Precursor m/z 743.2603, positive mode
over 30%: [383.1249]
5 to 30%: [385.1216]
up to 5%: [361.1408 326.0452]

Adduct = [2M+Na]+
Formula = C18H21ClN4O2
Smiles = CNC(=O)C1CCCN(C(=O)c2nn(-c3ccccc3Cl)cc2C)C1
Instrument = Bruker timsTOF Pro 2
Collision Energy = 20/40/60 eV combined
Ccs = 247.6
